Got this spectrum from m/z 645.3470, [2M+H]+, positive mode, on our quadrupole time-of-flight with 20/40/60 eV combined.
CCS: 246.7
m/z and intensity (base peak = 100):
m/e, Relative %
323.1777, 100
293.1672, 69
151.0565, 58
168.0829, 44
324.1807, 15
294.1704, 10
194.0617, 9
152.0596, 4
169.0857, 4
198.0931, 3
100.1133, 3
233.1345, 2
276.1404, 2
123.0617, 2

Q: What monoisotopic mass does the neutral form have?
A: 322.1693
Q: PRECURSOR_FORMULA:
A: C34H47F2N4O6+
Q: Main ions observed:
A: 194.0617 C10H9FNO2+
Q: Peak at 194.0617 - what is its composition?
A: C10H9FNO2+
Q: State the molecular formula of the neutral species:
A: C17H23FN2O3
Q: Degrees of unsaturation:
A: 7
Q: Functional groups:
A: urea, benzene ring, aryl fluoride
Q: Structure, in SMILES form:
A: C=CCC(CC)NC(=O)NCCc1cc(F)cc2c1OCOC2
Q: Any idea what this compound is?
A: 1-[2-(6-fluoro-2,4-dihydro-1,3-benzodioxin-8-yl)ethyl]-3-(hex-5-en-3-yl)urea
